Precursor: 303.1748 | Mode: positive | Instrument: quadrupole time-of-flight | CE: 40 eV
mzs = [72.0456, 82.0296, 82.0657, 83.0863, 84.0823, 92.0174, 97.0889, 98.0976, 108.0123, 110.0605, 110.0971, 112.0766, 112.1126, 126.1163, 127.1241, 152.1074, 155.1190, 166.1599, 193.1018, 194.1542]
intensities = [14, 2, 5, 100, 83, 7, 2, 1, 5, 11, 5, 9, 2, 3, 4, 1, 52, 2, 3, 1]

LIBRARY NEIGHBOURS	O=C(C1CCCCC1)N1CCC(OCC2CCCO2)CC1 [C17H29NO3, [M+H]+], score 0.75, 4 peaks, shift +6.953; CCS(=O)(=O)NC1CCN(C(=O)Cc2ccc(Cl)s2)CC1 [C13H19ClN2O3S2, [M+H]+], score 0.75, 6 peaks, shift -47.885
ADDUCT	[M+H]+
FORMULA	C14H26N2O3S
PRECURSOR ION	C14H27N2O3S+
DIAGNOSTIC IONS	84.0823 = tetrahydropyridinium (piperidine type)
SMILES	C(C)(C)(C(=C)C)C(=O)N1CCCC(S(=O)(=O)N(C)C)C1
